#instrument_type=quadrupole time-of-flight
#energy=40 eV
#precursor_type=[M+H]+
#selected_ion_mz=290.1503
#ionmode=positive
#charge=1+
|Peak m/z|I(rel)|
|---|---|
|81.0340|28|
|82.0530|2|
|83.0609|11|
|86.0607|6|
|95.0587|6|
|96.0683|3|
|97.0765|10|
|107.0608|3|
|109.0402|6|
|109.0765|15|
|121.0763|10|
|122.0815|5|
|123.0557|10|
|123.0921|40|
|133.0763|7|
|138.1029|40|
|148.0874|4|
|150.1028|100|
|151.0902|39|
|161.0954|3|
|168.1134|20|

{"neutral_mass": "289.1426", "formula": "C15H19N3O3", "fragments": "168.1134 C8H14N3O+, 150.1028 C8H12N3+, 138.1029 C7H12N3+, 123.0921 C7H11N2+, 81.0340 C5H5O+", "smiles": "Cn1ccnc1C1OCCC1NC(=O)CCc1ccco1"}
